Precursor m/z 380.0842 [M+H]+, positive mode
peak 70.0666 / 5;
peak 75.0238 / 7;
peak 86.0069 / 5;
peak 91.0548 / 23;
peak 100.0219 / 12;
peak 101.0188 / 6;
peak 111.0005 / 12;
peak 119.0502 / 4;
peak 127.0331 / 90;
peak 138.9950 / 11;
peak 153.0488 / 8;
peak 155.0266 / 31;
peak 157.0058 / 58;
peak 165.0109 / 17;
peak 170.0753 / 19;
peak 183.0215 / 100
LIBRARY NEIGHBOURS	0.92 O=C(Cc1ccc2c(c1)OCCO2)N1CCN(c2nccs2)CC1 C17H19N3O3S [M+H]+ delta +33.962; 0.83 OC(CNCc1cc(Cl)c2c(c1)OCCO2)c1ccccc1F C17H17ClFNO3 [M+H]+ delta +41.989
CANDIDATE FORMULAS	C17H16Cl2FN5 (+0.6 ppm), C17H18ClN3O3S (+3.1 ppm), C9H14ClF4N7O3 (-3.6 ppm), C18H10F5N3O (+6.6 ppm); 148 CHNOPSFCl formulas within 10 ppm
FORMULA	C17H18ClN3O3S
NAME	2-(8-chloro-2,3-dihydro-1,4-benzodioxin-6-yl)-1-[4-(1,3-thiazol-2-yl)piperazin-1-yl]ethan-1-one
SMILES	O=C(Cc1cc(Cl)c2c(c1)OCCO2)N1CCN(c2nccs2)CC1
INSTRUMENT	Bruker timsTOF Pro 2
COLLISION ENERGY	60 eV
CCS	177.0
